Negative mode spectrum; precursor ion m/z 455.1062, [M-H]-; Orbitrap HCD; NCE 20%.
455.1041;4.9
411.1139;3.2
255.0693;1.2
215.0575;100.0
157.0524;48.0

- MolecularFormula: C21H21ClN6O2S
- Please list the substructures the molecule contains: ester; methoxy; benzene ring; thiophene; imidazole; aryl chloride
- Proposed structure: CCCCc1nc(Cl)c(C(=O)OC)n1Cc1ccc(-c2ccccc2-c2nn[nH]n2)s1
